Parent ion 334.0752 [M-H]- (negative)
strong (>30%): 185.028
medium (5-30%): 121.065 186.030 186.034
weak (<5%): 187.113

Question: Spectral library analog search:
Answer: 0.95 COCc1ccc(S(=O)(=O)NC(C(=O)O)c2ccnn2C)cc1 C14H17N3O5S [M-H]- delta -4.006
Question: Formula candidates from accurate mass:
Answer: C16H17NO5S (-0.8 ppm), C14H11F2N5O3 (-1.5 ppm), C12H8F3N9 (-9.0 ppm), C8H17F3N5O2PS (+9.6 ppm); 81 CHNOPSFCl formulas within 10 ppm
Question: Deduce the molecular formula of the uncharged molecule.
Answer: C16H17NO5S
Question: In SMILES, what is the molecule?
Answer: COc1ccc(C)cc1S(=O)(=O)NC(C(=O)O)c1ccccc1
Question: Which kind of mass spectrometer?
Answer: Bruker timsTOF Pro 2
Question: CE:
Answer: 20 eV
Question: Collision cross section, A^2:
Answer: 197.4
